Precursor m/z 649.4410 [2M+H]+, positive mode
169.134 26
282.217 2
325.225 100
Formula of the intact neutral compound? C16H28N4O3
Can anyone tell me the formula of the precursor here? C32H57N8O6+
Assign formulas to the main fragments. 325.225 C16H29N4O3+, 169.134 C9H17N2O+
Write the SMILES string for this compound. CC(C)(C)C(NC(N)=O)C(=O)N1CCC(N2CCCC2=O)CC1
Instrument: Bruker timsTOF Pro 2
Which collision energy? 20 eV
Collision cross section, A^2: 241.7
